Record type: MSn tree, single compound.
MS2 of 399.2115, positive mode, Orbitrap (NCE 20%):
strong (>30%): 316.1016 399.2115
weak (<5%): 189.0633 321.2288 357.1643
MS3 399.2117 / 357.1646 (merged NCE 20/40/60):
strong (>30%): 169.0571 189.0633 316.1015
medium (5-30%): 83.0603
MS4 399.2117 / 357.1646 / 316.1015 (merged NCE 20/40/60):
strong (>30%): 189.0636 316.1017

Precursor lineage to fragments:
C18H26F3N6O+, minus C3H6 gives C15H20F3N6O+, minus FH8N gives C15H12F2N5O+
{"adduct": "[M+H]+", "formula": "C18H25F3N6O", "smiles": "CCCN(CCC)C(=O)c1cc2n(n1)C(C(F)(F)F)CC(c1cnn(C)c1)N2"}
